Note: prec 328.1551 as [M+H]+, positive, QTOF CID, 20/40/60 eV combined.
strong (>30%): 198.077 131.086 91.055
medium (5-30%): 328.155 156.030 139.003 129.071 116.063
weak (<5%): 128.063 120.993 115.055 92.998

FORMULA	C19H21NO4
GROUPS	carboxylic acid; amide; benzene ring; furan
SMILES	c12ccccc1CCC(N(CCC)C(=O)c1cc(C(=O)O)co1)C2
NAME	5-[propyl(1,2,3,4-tetrahydronaphthalen-2-yl)carbamoyl]furan-3-carboxylic acid
